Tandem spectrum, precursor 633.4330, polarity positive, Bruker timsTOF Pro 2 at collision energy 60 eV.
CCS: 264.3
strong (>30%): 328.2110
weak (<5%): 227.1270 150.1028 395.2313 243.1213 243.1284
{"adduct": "[2M+Na]+", "formula": "C16H27N5O", "smiles": "CCC(C(=O)N1CCC(N(C)Cc2ncccn2)C1)N(C)C"}
